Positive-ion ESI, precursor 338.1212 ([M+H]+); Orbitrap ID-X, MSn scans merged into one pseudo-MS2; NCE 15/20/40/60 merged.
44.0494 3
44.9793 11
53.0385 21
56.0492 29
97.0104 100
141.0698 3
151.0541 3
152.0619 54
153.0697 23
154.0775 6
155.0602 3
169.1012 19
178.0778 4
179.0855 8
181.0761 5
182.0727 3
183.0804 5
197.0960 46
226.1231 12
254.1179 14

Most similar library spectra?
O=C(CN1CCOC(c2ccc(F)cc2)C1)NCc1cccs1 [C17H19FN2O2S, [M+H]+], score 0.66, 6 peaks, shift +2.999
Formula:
C20H19NO2S
Precursor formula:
C20H20NO2S+
What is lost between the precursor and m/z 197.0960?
C6H7NOS
What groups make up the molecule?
amide; benzene ring; thiophene
Structure, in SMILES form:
CC(Oc1ccc(-c2ccccc2)cc1)C(=O)NCc1cccs1
